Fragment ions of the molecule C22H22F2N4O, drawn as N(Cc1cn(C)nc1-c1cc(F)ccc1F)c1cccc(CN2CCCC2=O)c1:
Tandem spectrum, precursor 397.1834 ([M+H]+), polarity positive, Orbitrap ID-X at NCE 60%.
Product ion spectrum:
120.0804 | 100% "C8H10N+"; 166.0461 | 41%; 207.0727 | 31% "C11H9F2N2+"; 118.0648 | 14% "C8H8N+"; 151.0351 | 10%; 180.0617 | 10%; 190.0462 | 8% "C11H6F2N+"; 146.0398 | 8%
